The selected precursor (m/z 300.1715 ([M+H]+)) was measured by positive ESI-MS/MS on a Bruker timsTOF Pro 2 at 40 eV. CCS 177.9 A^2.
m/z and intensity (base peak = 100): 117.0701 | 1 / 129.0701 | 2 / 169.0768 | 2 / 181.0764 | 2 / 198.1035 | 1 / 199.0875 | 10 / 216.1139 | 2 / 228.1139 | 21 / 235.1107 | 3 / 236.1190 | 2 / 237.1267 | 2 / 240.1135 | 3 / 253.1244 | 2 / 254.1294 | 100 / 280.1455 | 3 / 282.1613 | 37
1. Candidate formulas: C17H21N3O2 (+2.8 ppm), C12H27FNO4P (-6.5 ppm), C10H26FN5S2 (+9.6 ppm); 21 CHNOPSFCl formulas within 10 ppm
2. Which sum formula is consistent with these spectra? C17H21N3O2
3. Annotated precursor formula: C17H22N3O2+
4. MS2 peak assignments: 282.1613 C17H20N3O+; 254.1294 C15H16N3O+; 228.1139 C13H14N3O+; 199.0875 C12H11N2O+
5. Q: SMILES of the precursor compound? Cc1cc(CO)ccc1-c1cnc(N2CCCC(O)C2)nc1
